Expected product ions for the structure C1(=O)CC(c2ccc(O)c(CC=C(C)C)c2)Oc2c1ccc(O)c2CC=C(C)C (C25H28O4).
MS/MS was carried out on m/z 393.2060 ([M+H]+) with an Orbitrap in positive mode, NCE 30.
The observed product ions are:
#m/z	Intensity
149.0232	0.98
151.0387	0.16
167.0337	1.00
195.0804	0.15
203.0703	0.29
205.0860	0.20
213.0911	0.28
337.1437	0.67
